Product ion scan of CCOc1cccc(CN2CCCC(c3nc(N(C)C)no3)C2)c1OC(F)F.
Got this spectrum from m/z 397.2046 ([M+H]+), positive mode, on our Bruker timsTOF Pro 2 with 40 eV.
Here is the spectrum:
+++, above 30% of base peak: m/z 153.0352 [C8H6FO2+]
++, 5-30%: m/z 173.0413 [C8H7F2O2+] / 284.1463 [C15H20F2NO2+] / 125.0402 [C7H6FO+] / 312.1413 / 227.1308 / 105.0704 [C8H9+]
+, below 5%: m/z 133.0654 [C9H9O+]
Collision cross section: 195.9
